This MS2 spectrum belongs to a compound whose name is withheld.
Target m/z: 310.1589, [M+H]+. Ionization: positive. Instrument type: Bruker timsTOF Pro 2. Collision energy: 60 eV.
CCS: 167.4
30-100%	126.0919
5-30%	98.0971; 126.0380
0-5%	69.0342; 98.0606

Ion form [M+H]+; neutral M computed as 310.1589 - 1.0073 = 309.1516.
Against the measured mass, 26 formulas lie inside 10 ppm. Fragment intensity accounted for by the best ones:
C15H23N3O2S +1.7 ppm, 100%
C10H18F3N7O -2.8 ppm, 100%
C12H21F2N3O4 +5.2 ppm, 100%
C11H23N3O7 -6.4 ppm, 100%
Tie-break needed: C15H23N3O2S = C11H23N3O7 on fragment coverage. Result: C15H23N3O2S (+1.7 ppm, RDBE 6).
Which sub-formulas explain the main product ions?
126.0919 C7H12NO+, loss of C8H12N2OS
126.0380 C6H8NS+, loss of C9H16N2O2
98.0971 C6H12N+, loss of C9H12N2O2S
98.0606 C5H8NO+, loss of C10H16N2OS
69.0342 C4H5O+, loss of C11H19N3OS
The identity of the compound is c1nc(CCN(C)C(=O)C(CC)N2CCCC2=O)sc1C, formula C15H23N3O2S.
